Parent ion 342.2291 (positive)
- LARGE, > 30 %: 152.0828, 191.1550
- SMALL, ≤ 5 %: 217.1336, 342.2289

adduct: [M+H]+
formula: C19H27N5O
name: 4-(2,5-dimethylphenyl)-N-(3-ethyl-1-methyl-1H-pyrazol-4-yl)piperazine-1-carboxamide
smiles: CCc1nn(C)cc1NC(=O)N1CCN(c2cc(C)ccc2C)CC1
instrument: Bruker timsTOF Pro 2
collision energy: 20 eV
ccs: 188.8
